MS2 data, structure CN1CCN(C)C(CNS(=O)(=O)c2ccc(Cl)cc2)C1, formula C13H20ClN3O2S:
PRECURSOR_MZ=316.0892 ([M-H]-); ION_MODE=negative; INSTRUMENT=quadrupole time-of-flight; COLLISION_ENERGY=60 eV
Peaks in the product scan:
m/z	rel_int	assignment
79.9819	25	H2NO2S-
111.0005	1000	C6H4Cl-
126.9927	72
174.9618	399	C6H4ClO2S-
189.9737	36	C6H5ClNO2S-
CCS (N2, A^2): 175.1
